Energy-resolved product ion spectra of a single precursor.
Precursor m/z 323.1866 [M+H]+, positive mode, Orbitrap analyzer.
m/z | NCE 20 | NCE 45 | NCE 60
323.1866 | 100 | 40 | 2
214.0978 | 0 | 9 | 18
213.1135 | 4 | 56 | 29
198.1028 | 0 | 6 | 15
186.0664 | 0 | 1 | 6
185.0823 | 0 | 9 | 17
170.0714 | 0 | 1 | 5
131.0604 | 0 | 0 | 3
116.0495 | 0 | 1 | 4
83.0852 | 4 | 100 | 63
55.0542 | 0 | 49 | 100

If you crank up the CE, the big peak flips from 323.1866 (C19H23N4O+) to 55.0542 (C4H7+).
fragments: 213.1135 C12H13N4+, 185.0823 C10H9N4+, 83.0852 C6H11+, 55.0542 C4H7+
formula: C19H22N4O
smiles: CCn1nccc1-c1cccc(-c2noc(C3CCCCC3)n2)c1
